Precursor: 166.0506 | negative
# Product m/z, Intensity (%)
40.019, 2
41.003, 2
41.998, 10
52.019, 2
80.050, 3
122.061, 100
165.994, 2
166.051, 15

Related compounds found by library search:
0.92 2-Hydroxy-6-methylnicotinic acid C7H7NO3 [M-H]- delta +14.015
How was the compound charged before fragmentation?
[M-H]-
What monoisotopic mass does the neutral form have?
167.0582
What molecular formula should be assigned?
C8H9NO3
What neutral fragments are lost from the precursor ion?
CO2 (carbon dioxide) to 122.061
Identify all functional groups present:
carboxylic acid; pyridine
Proposed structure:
Cc1cc(=O)[nH]c(C)c1C(=O)O
Instrument:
Orbitrap ID-X
CE:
stepped or merged NCE 15/20/60
